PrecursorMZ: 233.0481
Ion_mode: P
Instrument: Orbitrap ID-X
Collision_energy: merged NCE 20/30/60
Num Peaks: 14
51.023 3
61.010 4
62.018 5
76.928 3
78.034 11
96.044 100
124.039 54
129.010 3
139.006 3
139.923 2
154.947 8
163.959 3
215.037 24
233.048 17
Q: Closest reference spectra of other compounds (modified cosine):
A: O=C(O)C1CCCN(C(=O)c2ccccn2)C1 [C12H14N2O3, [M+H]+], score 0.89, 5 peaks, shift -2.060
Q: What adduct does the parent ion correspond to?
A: [M+H]+
Q: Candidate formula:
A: C12H9ClN2O
Q: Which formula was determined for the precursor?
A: C12H10ClN2O+
Q: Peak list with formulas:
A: 215.037 C12H8ClN2+; 78.034 C5H4N+
Q: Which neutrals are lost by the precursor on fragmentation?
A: H2O (water) to 215.037
Q: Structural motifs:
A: amide, benzene ring, pyridine, aryl chloride
Q: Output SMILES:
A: O=C(Nc1cccc(Cl)c1)c1ccccn1
Q: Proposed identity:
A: 2-picolinic-acid 3-chloroaniline
